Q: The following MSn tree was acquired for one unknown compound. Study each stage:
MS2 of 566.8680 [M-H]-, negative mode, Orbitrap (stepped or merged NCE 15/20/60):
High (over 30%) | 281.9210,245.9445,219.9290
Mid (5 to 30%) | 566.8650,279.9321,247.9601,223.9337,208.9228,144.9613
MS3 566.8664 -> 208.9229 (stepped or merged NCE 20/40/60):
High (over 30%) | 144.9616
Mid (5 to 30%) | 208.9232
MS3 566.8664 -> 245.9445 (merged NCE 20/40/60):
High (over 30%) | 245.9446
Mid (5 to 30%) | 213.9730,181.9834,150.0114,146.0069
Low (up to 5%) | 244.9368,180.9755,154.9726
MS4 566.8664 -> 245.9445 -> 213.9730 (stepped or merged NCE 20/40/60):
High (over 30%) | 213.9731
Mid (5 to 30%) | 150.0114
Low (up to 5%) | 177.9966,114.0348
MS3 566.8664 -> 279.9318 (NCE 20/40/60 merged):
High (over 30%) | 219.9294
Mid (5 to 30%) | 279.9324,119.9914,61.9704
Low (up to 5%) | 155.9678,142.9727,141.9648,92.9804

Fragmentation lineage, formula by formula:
C16H15Cl4N2O4S4- -(C8H10Cl3NO2S2)-> C8H5ClNO2S2- -(S)-> C8H5ClNO2S-
C16H15Cl4N2O4S4- -(C8H8Cl3NO2S)-> C8H7ClNO2S3-
1. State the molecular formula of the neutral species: C16H16Cl4N2O4S4
2. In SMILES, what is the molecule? O=S(=O)(NCCSSCCNS(=O)(=O)c1cc(Cl)ccc1Cl)c1cc(Cl)ccc1Cl
3. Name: KC7f2
